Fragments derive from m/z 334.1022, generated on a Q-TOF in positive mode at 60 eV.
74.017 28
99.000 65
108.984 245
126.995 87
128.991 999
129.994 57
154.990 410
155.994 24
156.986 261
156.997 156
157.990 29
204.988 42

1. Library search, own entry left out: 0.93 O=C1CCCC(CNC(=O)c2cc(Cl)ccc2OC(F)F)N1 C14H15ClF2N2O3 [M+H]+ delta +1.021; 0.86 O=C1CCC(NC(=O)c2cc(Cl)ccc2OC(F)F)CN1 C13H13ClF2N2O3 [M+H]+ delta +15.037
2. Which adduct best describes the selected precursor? [M+H]+
3. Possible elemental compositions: C16H13F6N (-0.9 ppm), C15H18ClF2NO3 (+1.8 ppm), C9H19ClF2N5O2P (+4.9 ppm), C17H17FNO3P (+5.7 ppm), C13H18Cl2FN5 (+7.8 ppm); 72 CHNOPSFCl formulas within 10 ppm
4. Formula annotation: C15H18ClF2NO3
5. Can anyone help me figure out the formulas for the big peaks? 154.990 C7H4ClO2+, 128.991 C6H3ClF+, 126.995 C6H4ClO+, 108.984 C6H2Cl+, 99.000 C5H4Cl+
6. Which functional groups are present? amide; benzene ring; aryl chloride
7. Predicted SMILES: CCC1CN(C(=O)c2cc(Cl)ccc2OC(F)F)CCCO1
8. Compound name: 4-[5-chloro-2-(difluoromethoxy)benzoyl]-2-ethyl-1,4-oxazepane
